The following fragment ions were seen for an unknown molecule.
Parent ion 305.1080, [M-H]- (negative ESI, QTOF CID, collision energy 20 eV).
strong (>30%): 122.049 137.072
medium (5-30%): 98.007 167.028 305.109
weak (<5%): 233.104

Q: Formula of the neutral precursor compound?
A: C14H18N4O2S
Q: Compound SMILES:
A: COc1ccc(NC(=O)NC(C)c2ncc(C)s2)c(C)n1
